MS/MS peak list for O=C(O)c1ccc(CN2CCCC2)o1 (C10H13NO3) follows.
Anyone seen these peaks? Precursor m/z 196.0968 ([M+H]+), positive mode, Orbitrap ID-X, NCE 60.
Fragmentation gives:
msms = {51.0227: 232, 53.0383: 105, 69.0331: 243, 70.0648: 41, 72.0804: 24, 79.0175: 999, 81.0332: 59, 86.0032: 186, 97.0281: 334, 125.0230: 252}
